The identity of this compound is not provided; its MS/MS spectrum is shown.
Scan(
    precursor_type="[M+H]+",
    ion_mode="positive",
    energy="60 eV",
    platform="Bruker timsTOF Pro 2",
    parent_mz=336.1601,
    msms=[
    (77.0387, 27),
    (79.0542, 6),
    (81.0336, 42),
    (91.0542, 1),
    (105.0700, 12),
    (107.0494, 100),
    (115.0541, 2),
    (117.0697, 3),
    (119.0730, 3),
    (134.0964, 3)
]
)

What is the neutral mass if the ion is [M+H]+? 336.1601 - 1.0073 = 335.1528 Da.
Q: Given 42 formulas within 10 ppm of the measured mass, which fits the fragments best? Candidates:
C14H21N7OS 0.0 ppm, 100%
C18H22FNO4 -1.4 ppm, 100%
C21H21NO3 +2.0 ppm, 100%
C16H22ClN5O +4.6 ppm, 100%
C19H18FN5 -5.4 ppm, 100%
In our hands C21H21NO3 and C19H18FN5 covered the product ions equally; we went with C21H21NO3 (+2.0 ppm, RDBE 12).
Consistent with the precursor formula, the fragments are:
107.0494 C7H7O+, loss of C14H15NO2; hydroxybenzyl
105.0700 C8H9+, loss of C13H13NO3
81.0336 C5H5O+, loss of C16H17NO2
79.0542 C6H7+, loss of C15H15NO3
77.0387 C6H5+, loss of C15H17NO3; phenyl
Match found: C21H21NO3 / Cc1ccc(CC(=O)N(Cc2ccc(O)cc2)Cc2ccco2)cc1
